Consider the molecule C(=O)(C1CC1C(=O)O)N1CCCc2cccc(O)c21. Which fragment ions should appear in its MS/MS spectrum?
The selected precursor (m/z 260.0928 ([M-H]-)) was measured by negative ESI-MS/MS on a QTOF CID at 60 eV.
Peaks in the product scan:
strong (>30%): 120.0450 148.0765
medium (5-30%): 128.0503 130.0657 146.0612 144.0450 132.0457
weak (<5%): 118.0299 131.0381 92.0494
CCS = 157.3
